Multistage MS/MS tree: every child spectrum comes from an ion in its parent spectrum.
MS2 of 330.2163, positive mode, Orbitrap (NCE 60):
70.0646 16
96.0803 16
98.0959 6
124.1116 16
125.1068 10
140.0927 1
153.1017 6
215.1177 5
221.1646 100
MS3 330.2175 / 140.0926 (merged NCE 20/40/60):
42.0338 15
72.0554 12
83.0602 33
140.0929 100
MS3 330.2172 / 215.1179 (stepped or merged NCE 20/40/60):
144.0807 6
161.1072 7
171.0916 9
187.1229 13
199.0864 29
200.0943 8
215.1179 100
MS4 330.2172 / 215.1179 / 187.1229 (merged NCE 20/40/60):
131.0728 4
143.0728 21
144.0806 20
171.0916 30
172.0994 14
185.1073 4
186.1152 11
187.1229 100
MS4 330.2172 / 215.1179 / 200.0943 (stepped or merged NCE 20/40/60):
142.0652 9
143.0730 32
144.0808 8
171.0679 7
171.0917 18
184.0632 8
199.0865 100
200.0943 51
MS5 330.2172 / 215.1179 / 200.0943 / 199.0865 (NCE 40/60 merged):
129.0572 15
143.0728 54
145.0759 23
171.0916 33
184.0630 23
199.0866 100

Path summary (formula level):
C19H28N3O2+, minus C6H13NO gives C13H15N2O+, minus CO gives C12H15N2+
C19H28N3O2+, minus C6H13NO gives C13H15N2O+, minus CH3 gives C12H12N2O+, minus H gives C12H11N2O+
{"adduct": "[M+H]+", "formula": "C19H27N3O2", "smiles": "c1cc(OCC2CCN(C3CCN(C4CC4)C3=O)CC2)cc(C)n1"}
